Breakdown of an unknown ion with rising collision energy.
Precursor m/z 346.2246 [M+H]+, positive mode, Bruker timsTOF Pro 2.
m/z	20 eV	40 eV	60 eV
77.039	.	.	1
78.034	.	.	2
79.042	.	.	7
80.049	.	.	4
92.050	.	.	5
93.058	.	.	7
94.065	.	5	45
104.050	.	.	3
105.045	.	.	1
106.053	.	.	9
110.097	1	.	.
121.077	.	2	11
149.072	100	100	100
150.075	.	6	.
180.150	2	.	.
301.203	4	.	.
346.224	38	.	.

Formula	C18H27N5O2
Smiles	CN(C)c1ccc(C(=O)N2CCC(N3CCCC3C(N)=O)CC2)cn1
Name	1-{1-[6-(dimethylamino)pyridine-3-carbonyl]piperidin-4-yl}pyrrolidine-2-carboxamide
